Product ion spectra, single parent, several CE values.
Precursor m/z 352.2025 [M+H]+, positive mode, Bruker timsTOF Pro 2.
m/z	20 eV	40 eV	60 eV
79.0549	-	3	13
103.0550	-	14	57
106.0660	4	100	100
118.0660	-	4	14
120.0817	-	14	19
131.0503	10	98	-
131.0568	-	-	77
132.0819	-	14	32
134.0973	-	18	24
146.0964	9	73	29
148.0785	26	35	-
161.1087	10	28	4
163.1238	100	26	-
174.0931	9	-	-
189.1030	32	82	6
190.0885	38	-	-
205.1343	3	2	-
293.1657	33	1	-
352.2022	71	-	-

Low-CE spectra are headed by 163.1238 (C10H15N2+); high-CE spectra are headed by 106.0660 (C7H8N+).
Formula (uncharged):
C21H25N3O2
SMILES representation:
CC(=O)NC(CC(=O)N1CCN(C)c2ccccc2C1)c1ccccc1
